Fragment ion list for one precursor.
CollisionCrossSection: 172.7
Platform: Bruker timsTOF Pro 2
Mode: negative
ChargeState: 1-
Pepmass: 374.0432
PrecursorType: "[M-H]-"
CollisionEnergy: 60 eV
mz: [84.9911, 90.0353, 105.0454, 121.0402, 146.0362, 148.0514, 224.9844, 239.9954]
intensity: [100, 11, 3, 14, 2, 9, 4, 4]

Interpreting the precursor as [M-H]- gives M = 374.0432 + 1.0073, i.e. 375.0505 Da.
formula_candidates=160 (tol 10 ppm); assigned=C14H12F3N3O4S; error=+1.1 ppm; rdbe=9
Main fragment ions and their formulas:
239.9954 C7H5F3NO3S-, loss of C7H6N2O
224.9844 C7H4F3O3S-, loss of C7H7N3O
148.0514 C7H6N3O-, loss of C7H5F3O3S
121.0402 C6H5N2O-, loss of C8H6F3NO3S
84.9911 CF3O-, loss of C13H11N3O3S
Fragment-to-structure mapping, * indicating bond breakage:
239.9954 *N(*)S(=O)(=O)c1cccc(OC(F)(F)F)c1
224.9844 *S(=O)(=O)c1cccc(OC(F)(F)F)c1
148.0514 *N1CCc2c(nc[nH]c2=O)C1
84.9911 *OC(F)(F)F
ID: c12c(nc[nH]c1=O)CN(S(=O)(=O)c1cccc(OC(F)(F)F)c1)CC2  FORMULA: C14H12F3N3O4S
